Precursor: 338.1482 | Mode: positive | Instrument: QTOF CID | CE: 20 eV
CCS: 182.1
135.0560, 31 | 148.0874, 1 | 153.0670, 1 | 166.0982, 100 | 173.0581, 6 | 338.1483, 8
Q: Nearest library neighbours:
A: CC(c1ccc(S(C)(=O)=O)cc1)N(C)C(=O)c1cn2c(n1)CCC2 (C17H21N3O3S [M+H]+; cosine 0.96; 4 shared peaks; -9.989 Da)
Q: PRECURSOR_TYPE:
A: [M+H]+
Q: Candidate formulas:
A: C17H18F3N3O (+2.2 ppm), C12H21F2N5O2S (+7.5 ppm), C13H25Cl2N5O (-8.0 ppm), C17H24NO4P (-10.0 ppm); 48 CHNOPSFCl formulas within 10 ppm
Q: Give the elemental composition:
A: C17H18F3N3O
Q: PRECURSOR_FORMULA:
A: C17H19F3N3O+
Q: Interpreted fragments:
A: 173.0581 C9H8F3+, 166.0982 C8H12N3O+, 135.0560 C7H7N2O+
Q: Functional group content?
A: amide, benzene ring, imidazole, trifluoromethyl
Q: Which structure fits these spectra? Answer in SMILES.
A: CC(c1ccc(C(F)(F)F)cc1)N(C)C(=O)c1cn2c(n1)CCC2
